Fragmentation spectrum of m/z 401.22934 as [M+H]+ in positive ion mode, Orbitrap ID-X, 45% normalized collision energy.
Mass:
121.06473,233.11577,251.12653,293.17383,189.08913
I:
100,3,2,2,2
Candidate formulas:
C20H28N6O3 (-0.6 ppm), C17H32ClF3N4O (+1.0 ppm), C19H32N2O7 (+2.8 ppm); 40 CHNOPSFCl formulas within 5 ppm
Which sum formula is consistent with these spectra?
C20H28N6O3
Q: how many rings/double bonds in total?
10
What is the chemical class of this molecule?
Organoheterocyclic compounds > Imidazopyrimidines > Purines and purine derivatives
Any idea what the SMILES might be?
COc1ccc(CNc2nc(N(CCO)CCO)nc3c2ncn3C(C)C)cc1
